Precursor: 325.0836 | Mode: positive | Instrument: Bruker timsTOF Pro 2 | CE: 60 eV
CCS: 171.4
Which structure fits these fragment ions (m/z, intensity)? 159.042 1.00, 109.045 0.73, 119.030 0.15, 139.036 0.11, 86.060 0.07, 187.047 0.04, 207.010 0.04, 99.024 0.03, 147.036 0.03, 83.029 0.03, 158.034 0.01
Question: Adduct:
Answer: [M+H]+
Question: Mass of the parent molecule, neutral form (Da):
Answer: 324.0755
Question: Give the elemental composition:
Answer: C12H15F3N2O3S
Question: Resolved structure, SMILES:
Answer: CC(=O)NCCNS(=O)(=O)c1ccc(C)c(C(F)(F)F)c1
Question: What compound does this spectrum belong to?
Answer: N-{2-[4-methyl-3-(trifluoromethyl)benzenesulfonamido]ethyl}acetamide
